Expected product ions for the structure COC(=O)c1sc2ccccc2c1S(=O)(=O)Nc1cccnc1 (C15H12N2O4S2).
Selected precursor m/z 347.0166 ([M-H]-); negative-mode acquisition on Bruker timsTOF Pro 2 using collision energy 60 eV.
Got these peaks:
91.031 174
108.005 89
130.997 31
133.012 999
134.009 453
147.999 223
193.076 37
219.056 88
222.025 57
223.034 720
250.021 68
251.029 120
Ion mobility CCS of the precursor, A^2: 171.8
